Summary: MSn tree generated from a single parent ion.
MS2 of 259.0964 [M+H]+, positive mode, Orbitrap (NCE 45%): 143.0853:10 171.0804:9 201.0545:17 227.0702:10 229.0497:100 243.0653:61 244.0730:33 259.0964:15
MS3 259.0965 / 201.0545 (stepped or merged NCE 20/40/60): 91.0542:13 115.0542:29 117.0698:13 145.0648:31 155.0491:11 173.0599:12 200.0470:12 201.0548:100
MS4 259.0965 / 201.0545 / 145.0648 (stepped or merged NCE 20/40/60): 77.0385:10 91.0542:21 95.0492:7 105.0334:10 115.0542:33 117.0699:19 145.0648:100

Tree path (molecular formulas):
C15H15O4+, minus C3H6O gives C12H9O3+, minus C2O2 gives C10H9O+
- Give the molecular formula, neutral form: C15H14O4
- So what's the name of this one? Luvangetin
- Translate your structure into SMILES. c12oc(=O)ccc1cc1c(c2OC)OC(C)(C)C=C1
